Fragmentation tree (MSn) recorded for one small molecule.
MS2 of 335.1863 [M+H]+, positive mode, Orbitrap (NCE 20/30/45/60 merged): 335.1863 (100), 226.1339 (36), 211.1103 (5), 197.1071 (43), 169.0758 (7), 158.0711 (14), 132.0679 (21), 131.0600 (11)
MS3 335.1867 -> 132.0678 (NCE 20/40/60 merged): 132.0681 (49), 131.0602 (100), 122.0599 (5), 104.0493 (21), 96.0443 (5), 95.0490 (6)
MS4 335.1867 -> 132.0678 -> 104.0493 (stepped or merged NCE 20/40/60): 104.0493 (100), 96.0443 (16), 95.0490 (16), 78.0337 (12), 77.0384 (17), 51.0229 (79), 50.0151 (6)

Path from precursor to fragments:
C20H23N4O+ -(C12H15N2O)-> C8H8N2+ -(CH2N)-> C7H6N+
formula: C20H22N4O
smiles: Cn1ccc(CN2CCC(c3ccc4cccnc4n3)CC2)cc1=O
